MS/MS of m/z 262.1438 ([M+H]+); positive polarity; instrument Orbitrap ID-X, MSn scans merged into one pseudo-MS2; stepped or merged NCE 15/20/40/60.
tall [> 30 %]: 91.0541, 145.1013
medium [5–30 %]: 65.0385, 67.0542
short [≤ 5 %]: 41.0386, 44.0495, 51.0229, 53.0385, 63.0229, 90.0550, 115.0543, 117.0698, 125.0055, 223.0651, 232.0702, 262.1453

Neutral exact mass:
261.1365
Q: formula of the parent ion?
C15H20NO3+
Which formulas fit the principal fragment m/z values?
145.1013 C11H13+, 91.0541 C7H7+, 90.0550 C3H8NO2+, 67.0542 C5H7+, 65.0385 C5H5+
The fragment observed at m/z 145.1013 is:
C11H13+
What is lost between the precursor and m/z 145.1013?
C4H7NO3
What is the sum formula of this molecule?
C15H19NO3
Degrees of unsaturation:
7
Does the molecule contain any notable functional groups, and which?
carboxylic acid, amide, benzene ring
Structure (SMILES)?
CN(CC(=O)O)C(=O)C1(c2ccccc2)CCCC1
Name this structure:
2-[N-methyl-1-(1-phenylcyclopentyl)formamido]acetic acid
